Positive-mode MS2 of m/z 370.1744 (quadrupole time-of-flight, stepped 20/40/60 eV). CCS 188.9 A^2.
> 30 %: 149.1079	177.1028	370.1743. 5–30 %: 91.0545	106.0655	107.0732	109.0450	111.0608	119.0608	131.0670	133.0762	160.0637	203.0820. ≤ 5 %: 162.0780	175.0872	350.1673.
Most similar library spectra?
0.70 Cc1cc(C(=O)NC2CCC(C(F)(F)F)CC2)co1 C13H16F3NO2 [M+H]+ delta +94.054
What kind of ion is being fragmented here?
[M+H]+
MolecularFormula:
C18H22F3N3O2
Peak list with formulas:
203.0820 C11H11N2O2+; 149.1079 C9H13N2+; 131.0670 C7H9F2+; 119.0608 C7H7N2+; 111.0608 C7H8F+; 109.0450 C7H6F+; 107.0732 C7H9N+; 106.0655 C7H8N+
Structure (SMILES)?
CC1C(=O)Nc2cc(C(=O)NC(C3CCCC3)C(F)(F)F)ccc2N1C
